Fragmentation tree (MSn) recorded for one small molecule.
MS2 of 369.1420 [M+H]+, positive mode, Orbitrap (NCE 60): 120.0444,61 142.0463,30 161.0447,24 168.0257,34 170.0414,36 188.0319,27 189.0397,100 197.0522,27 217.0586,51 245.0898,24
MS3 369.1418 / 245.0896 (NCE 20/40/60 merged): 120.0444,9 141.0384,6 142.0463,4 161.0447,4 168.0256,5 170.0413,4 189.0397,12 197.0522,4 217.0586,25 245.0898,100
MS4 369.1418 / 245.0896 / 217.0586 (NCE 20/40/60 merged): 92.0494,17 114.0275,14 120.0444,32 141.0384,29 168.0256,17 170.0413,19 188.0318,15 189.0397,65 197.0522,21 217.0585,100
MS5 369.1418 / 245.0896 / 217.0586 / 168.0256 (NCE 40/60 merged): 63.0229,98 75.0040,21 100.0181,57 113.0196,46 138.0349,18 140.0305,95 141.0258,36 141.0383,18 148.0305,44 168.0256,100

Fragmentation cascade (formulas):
C18H20F3N2O3+, minus C7H8O2 gives C11H12F3N2O+, minus C2H4 gives C9H8F3N2O+, minus CH4FN gives C8H4F2NO+
- What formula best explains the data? C18H19F3N2O3
- Assigned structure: c1cc(OC)ccc1OCCCn1nc(C2CC2)cc(C(F)(F)F)c1=O
